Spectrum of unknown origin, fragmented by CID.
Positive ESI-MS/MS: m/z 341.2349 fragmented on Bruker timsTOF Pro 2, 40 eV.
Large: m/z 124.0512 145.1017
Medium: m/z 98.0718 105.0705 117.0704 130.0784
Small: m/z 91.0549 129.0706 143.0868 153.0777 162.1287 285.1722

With [M+H]+ as the ion type, we get M = 341.2349 - 1.0073 = 340.2276.
10 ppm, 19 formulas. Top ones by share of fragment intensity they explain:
C17H29FN4O2 +0.5 ppm, 96%
C18H33N2O2P -1.0 ppm, 69%
C20H28N4O +3.9 ppm, 100%
C17H32N4OS -6.1 ppm, 96%
C13H25FN10 +8.4 ppm, 78%
C20H28N4O accounts for the largest share of fragment intensity and is selected (+3.9 ppm, RDBE 9).
Working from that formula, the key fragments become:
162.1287 C11H16N+, loss of C9H13N3O
145.1017 C11H13+, loss of C9H16N4O
143.0868 C11H11+, loss of C9H18N4O
130.0784 C10H10+, loss of C10H19N4O
124.0512 C5H6N3O+, loss of C15H23N
117.0704 C9H9+, loss of C11H20N4O
105.0705 C8H9+, loss of C12H20N4O
98.0718 C4H8N3+, loss of C16H21NO
Observed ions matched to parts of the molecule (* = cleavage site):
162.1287 *N1CCCC1c1ccc(C)cc1
145.1017 *CCCC(*)c1ccc(C)cc1
143.0868 *CCCC(*)c1ccc(C)cc1
130.0784 *CCC(*)c1ccc(C)cc1
Result: N-(1-tert-butyl-3-methyl-1H-pyrazol-5-yl)-2-(4-methylphenyl)pyrrolidine-1-carboxamide | C20H28N4O | Cc1ccc(C2CCCN2C(=O)Nc2cc(C)nn2C(C)(C)C)cc1
